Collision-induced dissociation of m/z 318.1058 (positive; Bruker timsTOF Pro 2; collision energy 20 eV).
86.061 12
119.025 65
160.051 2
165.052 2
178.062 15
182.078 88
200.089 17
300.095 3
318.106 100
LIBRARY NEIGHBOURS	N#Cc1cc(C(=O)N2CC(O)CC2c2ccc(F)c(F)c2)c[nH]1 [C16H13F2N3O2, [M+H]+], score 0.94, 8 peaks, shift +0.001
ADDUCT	[M+H]+
FORMULA	C16H13F2N3O2
FRAGMENTS	300.095 C16H12F2N3O+; 200.089 C10H12F2NO+; 182.078 C10H10F2N+; 178.062 C8H8N3O2+; 86.061 C4H8NO+
NEUTRAL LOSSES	H2O (water) to 300.095
SMILES	N#Cc1cc(C(=O)N2CC(O)CC2c2cc(F)ccc2F)c[nH]1
